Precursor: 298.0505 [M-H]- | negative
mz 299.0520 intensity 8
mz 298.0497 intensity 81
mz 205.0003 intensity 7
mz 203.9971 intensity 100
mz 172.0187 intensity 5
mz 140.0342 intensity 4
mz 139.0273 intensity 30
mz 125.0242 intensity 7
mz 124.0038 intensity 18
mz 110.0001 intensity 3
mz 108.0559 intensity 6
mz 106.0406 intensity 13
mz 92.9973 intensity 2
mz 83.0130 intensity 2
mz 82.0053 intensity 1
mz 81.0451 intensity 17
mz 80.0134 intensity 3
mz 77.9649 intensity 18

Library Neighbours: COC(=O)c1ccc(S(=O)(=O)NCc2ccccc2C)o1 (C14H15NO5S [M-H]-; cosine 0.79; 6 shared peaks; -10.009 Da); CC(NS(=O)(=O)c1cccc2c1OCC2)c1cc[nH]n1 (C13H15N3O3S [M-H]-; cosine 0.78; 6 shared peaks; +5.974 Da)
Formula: C11H13N3O5S
Precursor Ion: C11H12N3O5S-
Name: methyl 5-{[(3-methyl-1H-pyrazol-4-yl)methyl]sulfamoyl}furan-2-carboxylate
Smiles: COC(=O)c1ccc(S(=O)(=O)NCc2c[nH]nc2C)o1
Instrument: Bruker timsTOF Pro 2
Collision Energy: 20/40/60 eV combined
Ccs: 177.3
